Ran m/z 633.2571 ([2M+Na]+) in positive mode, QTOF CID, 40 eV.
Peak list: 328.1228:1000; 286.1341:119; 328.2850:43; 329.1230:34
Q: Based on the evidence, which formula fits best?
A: C16H17F2N3O
Q: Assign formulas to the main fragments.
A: 328.1228 C16H17F2N3NaO+
